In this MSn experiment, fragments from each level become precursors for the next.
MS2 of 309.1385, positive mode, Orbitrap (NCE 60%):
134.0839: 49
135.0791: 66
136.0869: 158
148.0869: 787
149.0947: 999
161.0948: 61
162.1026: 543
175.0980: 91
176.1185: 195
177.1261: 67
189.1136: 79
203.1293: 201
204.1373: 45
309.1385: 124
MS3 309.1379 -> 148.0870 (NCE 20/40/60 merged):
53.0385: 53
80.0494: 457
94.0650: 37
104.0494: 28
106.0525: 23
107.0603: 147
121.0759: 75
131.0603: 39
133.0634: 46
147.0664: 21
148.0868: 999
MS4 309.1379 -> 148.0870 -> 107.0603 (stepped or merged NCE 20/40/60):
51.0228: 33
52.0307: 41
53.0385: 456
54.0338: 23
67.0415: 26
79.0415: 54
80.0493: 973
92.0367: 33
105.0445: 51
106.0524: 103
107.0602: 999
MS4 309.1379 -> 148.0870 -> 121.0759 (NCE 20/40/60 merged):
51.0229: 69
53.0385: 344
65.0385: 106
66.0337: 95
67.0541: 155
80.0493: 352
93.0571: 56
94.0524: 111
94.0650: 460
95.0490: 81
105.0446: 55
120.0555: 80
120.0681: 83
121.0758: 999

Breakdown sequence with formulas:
C14H21N4O2S+ -(C6H11NO2S)-> C8H10N3+ -(C2H3N)-> C6H7N2+
C14H21N4O2S+ -(C6H11NO2S)-> C8H10N3+ -(CHN)-> C7H9N2+
1. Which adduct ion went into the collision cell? [M+H]+
2. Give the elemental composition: C14H20N4O2S
3. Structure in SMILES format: O=S(=O)(C1CC1)N1CCN(c2ncnc3c2CCC3)CC1
